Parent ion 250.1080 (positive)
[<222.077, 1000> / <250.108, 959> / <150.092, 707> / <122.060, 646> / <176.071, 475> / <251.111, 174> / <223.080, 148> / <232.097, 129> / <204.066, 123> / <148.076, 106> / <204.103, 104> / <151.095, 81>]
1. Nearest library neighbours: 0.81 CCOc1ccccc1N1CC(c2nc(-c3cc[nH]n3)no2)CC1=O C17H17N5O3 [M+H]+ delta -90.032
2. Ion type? [M+H]+
3. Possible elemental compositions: C10H16FNO5 (-2.1 ppm), C13H15NO4 (+2.5 ppm), C8H16ClN5O2 (+5.9 ppm), C8H15F4NO3 (+7.7 ppm), C14H16FNS (+7.9 ppm); 10 CHNOPSFCl formulas within 10 ppm
4. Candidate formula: C13H15NO4
5. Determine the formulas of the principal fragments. 232.097 C13H14NO3+, 222.077 C11H12NO4+, 176.071 C10H10NO2+, 150.092 C9H12NO+, 122.060 C7H8NO+
6. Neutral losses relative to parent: H2O (water) to 232.097, C2H4 (ethylene) to 222.077
7. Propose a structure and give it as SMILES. CCOc1ccccc1N1CC(C(=O)O)CC1=O
8. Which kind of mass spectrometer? Bruker timsTOF Pro 2
9. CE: 20 eV
10. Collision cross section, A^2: 151.4
